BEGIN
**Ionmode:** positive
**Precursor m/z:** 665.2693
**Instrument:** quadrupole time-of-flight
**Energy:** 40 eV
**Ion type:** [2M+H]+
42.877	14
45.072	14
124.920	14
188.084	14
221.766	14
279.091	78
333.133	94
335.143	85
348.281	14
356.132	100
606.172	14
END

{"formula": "C16H20N4O2S", "fragments": "45.072 C3H9+", "smiles": "CC(NC(=O)NCc1ccc(OCC2CC2)nc1)c1cscn1"}
